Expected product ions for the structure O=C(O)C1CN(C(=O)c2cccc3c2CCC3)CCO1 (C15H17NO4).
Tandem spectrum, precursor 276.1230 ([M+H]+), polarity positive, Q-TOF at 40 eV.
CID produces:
m/z (Th)	117.0708	145.0658	115.0552	91.0547
RA	100	98	40	11
assignment	C9H9+	C10H9O+	C9H7+	C7H7+
